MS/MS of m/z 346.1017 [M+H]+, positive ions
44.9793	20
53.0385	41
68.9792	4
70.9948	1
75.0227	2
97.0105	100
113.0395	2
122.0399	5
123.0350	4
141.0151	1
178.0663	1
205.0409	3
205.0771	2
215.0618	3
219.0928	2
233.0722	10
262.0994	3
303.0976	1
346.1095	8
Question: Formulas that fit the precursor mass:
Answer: C17H16FN3O2S (-0.9 ppm), C11H15F4N3O5 (-1.0 ppm), C19H20ClNOS (-2.9 ppm), C12H11N9O4 (+3.0 ppm); 44 CHNOPSFCl formulas within 5 ppm
Question: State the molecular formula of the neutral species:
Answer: C17H16FN3O2S
Question: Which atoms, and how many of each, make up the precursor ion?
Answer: C17H17FN3O2S+
Question: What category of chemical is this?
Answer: Organoheterocyclic compounds > Azoles > Pyrazoles
Question: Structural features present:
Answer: amide; benzene ring; thiophene; pyrazole; aryl fluoride
Question: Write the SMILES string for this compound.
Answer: CCOc1cn(-c2ccc(F)cc2)nc1C(=O)NCc1cccs1
Question: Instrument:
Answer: Orbitrap ID-X, MSn scans merged into one pseudo-MS2
Question: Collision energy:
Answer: stepped or merged NCE 15/20/40/60
